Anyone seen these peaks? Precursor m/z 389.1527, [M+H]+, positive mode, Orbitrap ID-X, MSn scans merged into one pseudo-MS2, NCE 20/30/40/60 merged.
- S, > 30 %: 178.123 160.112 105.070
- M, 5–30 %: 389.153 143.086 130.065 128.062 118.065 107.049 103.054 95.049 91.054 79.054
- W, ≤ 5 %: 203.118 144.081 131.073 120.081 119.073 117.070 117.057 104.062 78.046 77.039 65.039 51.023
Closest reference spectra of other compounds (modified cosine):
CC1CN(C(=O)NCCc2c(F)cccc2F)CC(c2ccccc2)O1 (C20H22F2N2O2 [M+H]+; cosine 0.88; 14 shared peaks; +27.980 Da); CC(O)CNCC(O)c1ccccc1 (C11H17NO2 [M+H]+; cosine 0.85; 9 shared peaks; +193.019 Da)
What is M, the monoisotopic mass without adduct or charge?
388.1457
Based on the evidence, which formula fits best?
C20H24N2O4S
Interpreted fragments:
178.123 C11H16NO+; 160.112 C11H14N+; 118.065 C8H8N+; 105.070 C8H9+; 91.054 C7H7+
Telltale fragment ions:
91.054 = benzyl/tropylium
Degree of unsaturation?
10
Which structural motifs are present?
sulfone, urea, benzene ring, morpholine
Connectivity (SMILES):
c1cc(CNC(=O)N2CC(C)OC(c3ccccc3)C2)ccc1S(C)(=O)=O
